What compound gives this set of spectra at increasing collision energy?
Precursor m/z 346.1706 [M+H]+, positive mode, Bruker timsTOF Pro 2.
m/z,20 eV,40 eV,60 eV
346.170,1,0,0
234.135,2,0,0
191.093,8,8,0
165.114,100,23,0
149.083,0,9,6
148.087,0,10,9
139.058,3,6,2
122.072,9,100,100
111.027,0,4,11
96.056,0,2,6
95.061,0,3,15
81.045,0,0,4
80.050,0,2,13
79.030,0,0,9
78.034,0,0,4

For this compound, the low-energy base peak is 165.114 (C8H13N4+) and the high-energy base peak is 122.072 (C6H8N3+).
1. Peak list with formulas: 165.114 C8H13N4+, 148.087 C8H10N3+, 122.072 C6H8N3+, 111.027 C6H7S+, 95.061 C5H7N2+, 80.050 C5H6N+
2. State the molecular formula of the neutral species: C17H23N5OS
3. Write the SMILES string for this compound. Cc1ccc(CC(C)NC(=O)N2CCN(c3ncccn3)CC2)s1
4. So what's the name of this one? N-[1-(5-methylthiophen-2-yl)propan-2-yl]-4-(pyrimidin-2-yl)piperazine-1-carboxamide
